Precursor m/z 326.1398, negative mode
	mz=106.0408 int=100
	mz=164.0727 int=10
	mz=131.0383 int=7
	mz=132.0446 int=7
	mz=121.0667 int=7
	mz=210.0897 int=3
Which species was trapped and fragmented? [M-H]-
Exact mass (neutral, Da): 327.1471
What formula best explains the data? C19H21NO4
Note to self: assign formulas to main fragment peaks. 164.0727 C9H10NO2-, 132.0446 C8H6NO-, 131.0383 C8H5NO-
2D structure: COc1cccc(C(=O)NC(CC(=O)O)c2cccc(C)c2)c1C
Chemical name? 3-[(3-methoxy-2-methylphenyl)formamido]-3-(3-methylphenyl)propanoic acid
Which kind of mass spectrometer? Bruker timsTOF Pro 2
Which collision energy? 60 eV
CCS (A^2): 188.3
